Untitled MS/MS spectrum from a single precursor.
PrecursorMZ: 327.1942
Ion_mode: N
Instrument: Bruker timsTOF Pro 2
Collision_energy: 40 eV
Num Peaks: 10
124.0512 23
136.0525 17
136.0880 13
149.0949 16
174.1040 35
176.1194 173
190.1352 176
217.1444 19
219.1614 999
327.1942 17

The [M-H]- assignment implies a neutral mass of 327.1942 + 1.0073 = 328.2015 Da.
Formula: C17H24N6O, +1.0 ppm, RDBE 9 (one of 25 candidates at 10 ppm).
Top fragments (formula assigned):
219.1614 C12H19N4-, loss of C5H4N2O
190.1352 C11H16N3-, loss of C6H7N3O
176.1194 C10H14N3-, loss of C7H9N3O
174.1040 C10H12N3-, loss of C7H11N3O
Fragmentation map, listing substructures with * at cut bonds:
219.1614 *N1CC(c2nc(C(C)C)n[nH]2)C(C2CC2)C1
176.1194 *C(c1nc(C(C)C)n[nH]1)C(*)C1CC1
174.1040 *C(c1nc(C(C)C)n[nH]1)C(*)C1CC1
Best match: Cc1cc(C(=O)N2CC(c3nc(C(C)C)n[nH]3)C(C3CC3)C2)[nH]n1 [C17H24N6O]
